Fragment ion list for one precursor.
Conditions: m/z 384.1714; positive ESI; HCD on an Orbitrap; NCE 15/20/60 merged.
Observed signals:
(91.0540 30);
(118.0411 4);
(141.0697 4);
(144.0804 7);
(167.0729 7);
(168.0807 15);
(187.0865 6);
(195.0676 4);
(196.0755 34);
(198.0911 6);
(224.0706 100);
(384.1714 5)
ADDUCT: [M+H]+
NEUTRAL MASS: 383.1634
PRECURSOR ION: C24H22N3O2+
FRAGMENTS: 224.0706 C14H10NO2+, 196.0755 C13H10NO+, 91.0540 C7H7+
DIAGNOSTIC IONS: 91.0540 = benzyl/tropylium
FORMULA: C24H21N3O2
RDBE: 16
CLASS: Indoles and derivatives / Indoles
GROUPS: amide, benzene ring, indole, furan
SMILES: O=C(NCCc1c[nH]c2ccccc12)c1cc2occc2n1Cc1ccccc1
